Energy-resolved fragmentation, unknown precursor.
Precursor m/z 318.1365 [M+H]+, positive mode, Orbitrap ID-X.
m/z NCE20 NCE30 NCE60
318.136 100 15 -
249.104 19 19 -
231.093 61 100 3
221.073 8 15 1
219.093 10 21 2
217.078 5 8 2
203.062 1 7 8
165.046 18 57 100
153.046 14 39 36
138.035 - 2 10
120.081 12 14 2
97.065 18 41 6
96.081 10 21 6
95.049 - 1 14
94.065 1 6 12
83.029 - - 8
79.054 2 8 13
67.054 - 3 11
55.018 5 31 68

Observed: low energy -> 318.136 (C15H17FN5O2+) base peak; high energy -> 165.046 (C8H6FN2O+) base peak.
- Determine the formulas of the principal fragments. 249.104 C13H14FN2O2+, 231.093 C13H12FN2O+, 221.073 C11H10FN2O2+, 219.093 C12H12FN2O+, 165.046 C8H6FN2O+, 153.046 C7H6FN2O+, 97.065 C6H9O+, 96.081 C6H10N+
- Give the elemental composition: C15H16FN5O2
- Assigned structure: OC1(Cn2ccnn2)CCN(c2nc3c(F)cccc3o2)CC1
